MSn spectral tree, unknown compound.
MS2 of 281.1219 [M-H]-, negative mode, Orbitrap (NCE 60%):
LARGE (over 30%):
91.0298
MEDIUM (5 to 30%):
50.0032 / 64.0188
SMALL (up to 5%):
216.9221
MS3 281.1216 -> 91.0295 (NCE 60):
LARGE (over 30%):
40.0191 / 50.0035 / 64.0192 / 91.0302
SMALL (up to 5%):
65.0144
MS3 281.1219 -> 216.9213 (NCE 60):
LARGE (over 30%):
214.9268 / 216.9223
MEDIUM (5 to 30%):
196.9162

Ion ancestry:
C13H15F2N4O- -(C8H12F2N2O)-> C5H3N2-
{"formula": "C13H16F2N4O", "smiles": "N#Cc1ccc(C(=O)NC2CCN(CC(F)F)CC2)[nH]1"}
